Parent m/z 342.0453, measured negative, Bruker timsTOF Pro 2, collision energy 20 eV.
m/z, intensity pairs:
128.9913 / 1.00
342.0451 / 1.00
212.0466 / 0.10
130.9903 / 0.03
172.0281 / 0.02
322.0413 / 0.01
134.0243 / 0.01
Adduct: [M-H]-. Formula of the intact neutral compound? C17H11ClFN3O2. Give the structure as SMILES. O=C(Nc1cccc(Oc2cnccn2)c1)c1cc(Cl)ccc1F. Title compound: 5-chloro-2-fluoro-N-[3-(pyrazin-2-yloxy)phenyl]benzamide.
